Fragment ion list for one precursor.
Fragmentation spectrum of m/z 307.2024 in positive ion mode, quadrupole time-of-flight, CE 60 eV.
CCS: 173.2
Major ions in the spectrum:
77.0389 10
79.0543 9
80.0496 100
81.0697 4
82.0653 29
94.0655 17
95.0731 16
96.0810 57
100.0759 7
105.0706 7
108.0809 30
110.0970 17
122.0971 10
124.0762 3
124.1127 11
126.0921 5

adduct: [M+H]+
formula: C17H26N2O3
smiles: Cc1cccc(C)c1OCCN1CCCC(O)(CC(N)=O)C1
